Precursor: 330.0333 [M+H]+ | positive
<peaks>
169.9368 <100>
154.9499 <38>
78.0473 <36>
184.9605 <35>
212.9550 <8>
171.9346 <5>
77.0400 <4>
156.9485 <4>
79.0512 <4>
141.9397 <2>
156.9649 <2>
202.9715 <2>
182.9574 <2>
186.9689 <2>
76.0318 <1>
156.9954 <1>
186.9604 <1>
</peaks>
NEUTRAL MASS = 329.0263
FORMULA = C13H16BrNO4
FRAGMENTS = 212.9550 C8H6BrO2+, 184.9605 C7H6BrO+, 169.9368 C6H3BrO+, 154.9499 C6H4Br+, 78.0473 C6H6+, 77.0400 C6H5+
DIAGNOSTIC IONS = 77.0400 = phenyl
SMILES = COc1cc(Br)cc(C(=O)N2CC(O)CC2CO)c1
INSTRUMENT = Bruker timsTOF Pro 2
COLLISION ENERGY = 60 eV
CCS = 168.8
